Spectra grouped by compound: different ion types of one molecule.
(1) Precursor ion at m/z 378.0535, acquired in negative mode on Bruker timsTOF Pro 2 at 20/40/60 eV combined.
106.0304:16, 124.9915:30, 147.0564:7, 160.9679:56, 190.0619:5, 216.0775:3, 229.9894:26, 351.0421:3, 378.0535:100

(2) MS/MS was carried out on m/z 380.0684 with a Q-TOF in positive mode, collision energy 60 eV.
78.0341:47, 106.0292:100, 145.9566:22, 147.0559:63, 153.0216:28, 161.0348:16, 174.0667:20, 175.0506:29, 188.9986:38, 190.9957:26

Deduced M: 379.0608 from 378.0535 as [M-H]-; 379.0611 from 380.0684 as [M+H]+.
Question: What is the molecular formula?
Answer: C16H15Cl2N5O2
Question: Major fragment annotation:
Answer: from the [M-H]- precursor, 229.9894 C8H6Cl2N3O-; 190.0619 C9H8N3O2-; 160.9679 C5H3Cl2N2-; 147.0564 C8H7N2O-; 124.9915 C5H2ClN2-
Question: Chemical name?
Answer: N-{2-[(3,5-dichloropyridin-2-yl)amino]ethyl}-3,6-dimethyl-[1,2]oxazolo[5,4-b]pyridine-4-carboxamide
Question: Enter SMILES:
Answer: Cc1cc(C(=O)NCCNc2ncc(Cl)cc2Cl)c2c(C)noc2n1
